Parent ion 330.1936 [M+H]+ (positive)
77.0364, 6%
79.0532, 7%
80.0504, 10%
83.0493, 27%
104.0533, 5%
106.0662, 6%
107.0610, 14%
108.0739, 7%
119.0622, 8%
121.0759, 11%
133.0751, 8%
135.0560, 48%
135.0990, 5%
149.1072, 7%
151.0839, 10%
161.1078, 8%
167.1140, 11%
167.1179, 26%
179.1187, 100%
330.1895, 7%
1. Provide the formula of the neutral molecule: C17H23N5O2
2. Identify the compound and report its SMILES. CCn1cc(C2OCCC2CNC(=O)c2cnc(C)nc2C)cn1
3. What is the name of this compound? rac-N-{[(2R,3S)-2-(1-ethyl-1H-pyrazol-4-yl)oxolan-3-yl]methyl}-2,4-dimethylpyrimidine-5-carboxamide
4. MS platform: Bruker timsTOF Pro 2
5. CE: stepped 20/40/60 eV
6. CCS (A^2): 179.3
